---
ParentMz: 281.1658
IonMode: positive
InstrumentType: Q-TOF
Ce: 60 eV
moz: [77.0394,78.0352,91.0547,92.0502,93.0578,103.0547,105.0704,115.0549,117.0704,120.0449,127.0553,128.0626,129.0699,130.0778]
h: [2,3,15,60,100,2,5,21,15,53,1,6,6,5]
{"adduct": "[M+H]+", "formula": "C18H20N2O", "smiles": "O=C(Cc1cccnc1)NCCC1Cc2ccccc2C1"}
